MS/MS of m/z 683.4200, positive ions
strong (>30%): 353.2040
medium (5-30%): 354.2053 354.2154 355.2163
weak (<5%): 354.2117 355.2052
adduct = [2M+Na]+
formula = C17H26N6O
instrument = Bruker timsTOF Pro 2
collision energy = 20 eV
ccs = 257.4
